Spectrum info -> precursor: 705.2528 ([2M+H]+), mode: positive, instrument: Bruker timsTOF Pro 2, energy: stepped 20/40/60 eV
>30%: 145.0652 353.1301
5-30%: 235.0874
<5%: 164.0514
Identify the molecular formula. C20H17FN2O3
Report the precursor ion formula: C40H35F2N4O6+
Annotate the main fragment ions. 353.1301 C20H18FN2O3+, 235.0874 C12H12FN2O2+, 145.0652 C10H9O+
Top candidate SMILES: CC(NC(=O)C1CC(=O)Nc2cc(F)ccc21)c1cc2ccccc2o1
